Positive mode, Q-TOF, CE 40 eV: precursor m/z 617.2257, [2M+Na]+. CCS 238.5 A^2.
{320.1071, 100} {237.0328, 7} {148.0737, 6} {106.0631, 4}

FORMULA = C15H17F2NO3
SMILES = O=C(O)CC1CCCCN1C(=O)c1ccc(C(F)F)cc1
